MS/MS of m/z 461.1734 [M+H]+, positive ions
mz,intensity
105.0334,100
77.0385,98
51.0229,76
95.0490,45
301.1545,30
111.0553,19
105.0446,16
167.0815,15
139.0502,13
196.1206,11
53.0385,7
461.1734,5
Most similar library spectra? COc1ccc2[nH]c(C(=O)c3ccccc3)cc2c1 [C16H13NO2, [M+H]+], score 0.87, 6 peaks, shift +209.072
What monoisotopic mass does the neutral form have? 460.1668
Which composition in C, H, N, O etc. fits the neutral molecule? C23H28N2O6S
Diagnostic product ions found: 105.0334 = benzoyl; 77.0385 = phenyl
Best-matching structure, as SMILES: CCOc1cc(NC(=O)c2ccccc2)c(OCC)cc1NC(=O)CC1CCS(=O)(=O)C1
MS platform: Orbitrap ID-X, MSn scans merged into one pseudo-MS2
Which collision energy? NCE 20/30/40/60 merged
